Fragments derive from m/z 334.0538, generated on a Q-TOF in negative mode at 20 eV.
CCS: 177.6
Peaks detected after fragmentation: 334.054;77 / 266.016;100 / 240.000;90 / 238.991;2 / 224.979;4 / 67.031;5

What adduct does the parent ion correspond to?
[M-H]-
Monoisotopic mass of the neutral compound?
335.0608
Annotated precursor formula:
C14H13ClN5OS-
Top-ranked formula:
C14H14ClN5OS
Q: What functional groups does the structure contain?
methoxy; thioether; benzene ring; pyrazole; aryl chloride
Can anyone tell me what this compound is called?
3-(5-chloro-2-methoxyphenyl)-5-{[2-(1H-pyrazol-1-yl)ethyl]sulfanyl}-4H-1,2,4-triazole
Best-matching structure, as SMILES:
COc1ccc(Cl)cc1-c1nnc(SCCn2cccn2)[nH]1
